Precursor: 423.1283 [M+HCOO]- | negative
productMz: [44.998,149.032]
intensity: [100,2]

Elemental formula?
C18H17F3N4O2
rdbe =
11
Identify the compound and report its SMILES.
Cc1oc(-c2ccccc2)nc1CCNC(=O)c1cn(C)nc1C(F)(F)F
Instrument:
Orbitrap ID-X
CE:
NCE 60%
